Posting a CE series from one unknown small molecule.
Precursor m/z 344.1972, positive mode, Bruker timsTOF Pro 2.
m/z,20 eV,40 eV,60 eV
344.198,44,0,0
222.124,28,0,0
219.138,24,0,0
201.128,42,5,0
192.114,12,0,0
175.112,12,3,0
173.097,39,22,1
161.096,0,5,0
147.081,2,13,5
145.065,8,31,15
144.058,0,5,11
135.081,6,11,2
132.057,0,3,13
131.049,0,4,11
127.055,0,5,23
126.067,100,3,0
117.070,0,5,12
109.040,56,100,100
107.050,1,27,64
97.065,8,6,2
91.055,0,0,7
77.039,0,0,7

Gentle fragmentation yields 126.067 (C5H8N3O+) as the main ion, while stronger fragmentation makes 109.040 (C5H5N2O+) the main ion.
{"adduct": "[M+H]+", "fragments": "222.124 C11H16N3O2+; 219.138 C14H19O2+; 201.128 C14H17O+; 192.114 C10H14N3O+; 175.112 C12H15O+; 173.097 C12H13O+; 147.081 C10H11O+; 145.065 C10H9O+", "formula": "C19H25N3O3", "smiles": "CCOc1ccc(C2(CNC(=O)c3ccn(C)n3)CCOCC2)cc1", "name": "N-{[4-(4-ethoxyphenyl)oxan-4-yl]methyl}-1-methyl-1H-pyrazole-3-carboxamide"}
